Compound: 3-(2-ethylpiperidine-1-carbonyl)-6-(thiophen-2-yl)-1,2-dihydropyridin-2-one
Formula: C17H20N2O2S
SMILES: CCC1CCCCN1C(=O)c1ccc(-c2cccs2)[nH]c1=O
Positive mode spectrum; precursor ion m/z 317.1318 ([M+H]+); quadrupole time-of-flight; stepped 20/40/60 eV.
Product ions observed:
HIGH, >30%: 204.0120
MID, 5-30%: 121.0111, 317.1324, 123.0610, 114.1282, 86.0963, 140.1075
Ion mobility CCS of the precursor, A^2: 174.4
